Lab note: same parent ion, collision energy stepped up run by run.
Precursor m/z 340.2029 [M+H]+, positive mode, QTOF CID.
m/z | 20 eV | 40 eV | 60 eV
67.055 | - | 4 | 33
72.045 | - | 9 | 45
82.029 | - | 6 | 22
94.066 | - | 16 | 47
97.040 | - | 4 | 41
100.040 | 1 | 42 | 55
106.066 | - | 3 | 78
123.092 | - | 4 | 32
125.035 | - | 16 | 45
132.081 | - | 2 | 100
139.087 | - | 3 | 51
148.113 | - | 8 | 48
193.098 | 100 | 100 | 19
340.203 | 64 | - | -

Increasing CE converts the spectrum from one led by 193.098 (C10H13N2O2+) to one led by 132.081 (C9H10N+).
Exercise: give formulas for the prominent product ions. 193.098 C10H13N2O2+, 148.113 C10H14N+, 139.087 C7H11N2O+, 132.081 C9H10N+, 125.035 C5H5N2O2+, 123.092 C7H11N2+, 106.066 C7H8N+, 97.040 C4H5N2O+. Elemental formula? C20H25N3O2. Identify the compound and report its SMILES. CC1(C)CN(C(=O)CCc2nnc(C3CCCC3)o2)c2ccccc21.
